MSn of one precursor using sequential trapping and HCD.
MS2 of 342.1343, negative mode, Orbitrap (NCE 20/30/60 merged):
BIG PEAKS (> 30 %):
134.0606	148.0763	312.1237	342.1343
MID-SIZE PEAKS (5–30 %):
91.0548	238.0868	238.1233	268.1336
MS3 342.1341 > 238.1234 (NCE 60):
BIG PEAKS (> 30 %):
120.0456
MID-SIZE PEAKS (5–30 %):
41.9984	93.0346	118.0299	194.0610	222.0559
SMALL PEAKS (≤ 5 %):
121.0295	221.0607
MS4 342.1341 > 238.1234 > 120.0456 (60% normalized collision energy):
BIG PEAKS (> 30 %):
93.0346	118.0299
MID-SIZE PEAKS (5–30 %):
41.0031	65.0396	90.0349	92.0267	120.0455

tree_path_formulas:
C19H20NO5- -(C3H4O4)-> C16H16NO-
Adduct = [M-H]-
Formula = C19H21NO5
Smiles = COc1ccc(C(CO)N(C)C(=O)c2cc(C(=O)O)ccc2C)cc1
